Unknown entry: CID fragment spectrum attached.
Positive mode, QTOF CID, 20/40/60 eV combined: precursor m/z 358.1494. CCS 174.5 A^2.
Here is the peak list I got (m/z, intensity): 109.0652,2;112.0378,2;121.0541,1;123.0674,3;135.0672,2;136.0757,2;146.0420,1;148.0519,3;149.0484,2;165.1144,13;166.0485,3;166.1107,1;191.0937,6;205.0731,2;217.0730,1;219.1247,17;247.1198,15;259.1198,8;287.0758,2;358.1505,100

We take [M+H]+, so the intact neutral weighs 358.1494 - 1.0073 = 357.1421 Da.
65 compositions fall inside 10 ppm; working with C15H18F3N5O2 (+2.4 ppm; RDBE 8).
The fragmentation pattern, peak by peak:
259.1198 C13H15N4O2+, loss of C2H4F3N
247.1198 C12H15N4O2+, loss of C3H4F3N
Fragment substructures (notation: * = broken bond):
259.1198 *CC(CC(*)=O)C(=O)Nc1cncnc1N1CCCC1
247.1198 *C(=O)CC(*)C(=O)Nc1cncnc1N1CCCC1
Best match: C1(=O)CC(C(=O)Nc2cncnc2N2CCCC2)CN1CC(F)(F)F [C15H18F3N5O2]
